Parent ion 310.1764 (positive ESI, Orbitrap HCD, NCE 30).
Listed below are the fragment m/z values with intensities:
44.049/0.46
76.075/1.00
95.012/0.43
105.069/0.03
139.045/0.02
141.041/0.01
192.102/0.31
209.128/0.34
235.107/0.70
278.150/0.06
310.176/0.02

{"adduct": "[M+H]+", "candidate_formulas": "C15H23N3O4 (+0.9 ppm), C8H20F5N7 (-2.9 ppm), C10H24ClN7O2 (+3.6 ppm), C18H22F3N (-4.2 ppm), C13H28NO5P (-4.5 ppm); 10 CHNOPSFCl formulas within 5 ppm", "formula": "C15H23N3O4", "precursor_ion": "C15H24N3O4+", "smiles": "C(NC(=O)NCCOC)C1CCN(C(=O)c2ccoc2)CC1"}
